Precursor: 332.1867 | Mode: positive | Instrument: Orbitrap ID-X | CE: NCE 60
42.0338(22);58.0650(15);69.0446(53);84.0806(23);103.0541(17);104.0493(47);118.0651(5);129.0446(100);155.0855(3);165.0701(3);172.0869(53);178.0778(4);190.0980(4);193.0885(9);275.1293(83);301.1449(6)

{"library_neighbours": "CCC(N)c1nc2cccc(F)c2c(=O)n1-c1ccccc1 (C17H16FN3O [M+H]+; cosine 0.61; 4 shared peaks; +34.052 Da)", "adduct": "[M+H]+", "candidate_formulas": "C14H28F3NO2S (+0.4 ppm), C20H21N5 (-0.8 ppm), C9H26FN7O3S (-2.3 ppm), C11H27ClFN5O3 (+2.3 ppm), C13H27F2NO6 (-3.7 ppm); 14 CHNOPSFCl formulas within 5 ppm", "formula": "C20H21N5", "precursor_ion": "C20H22N5+", "fragments": "275.1293 C17H15N4+, 84.0806 C5H10N+, 69.0446 C3H5N2+, 58.0650 C3H8N+, 42.0338 C2H4N+", "smiles": "c1ccccc1-c1nnc(N2CCN(C)CC2)nc1-c1ccccc1"}
